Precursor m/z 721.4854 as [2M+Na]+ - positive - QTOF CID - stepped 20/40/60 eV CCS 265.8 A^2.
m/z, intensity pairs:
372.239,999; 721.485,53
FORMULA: C18H31N5O2
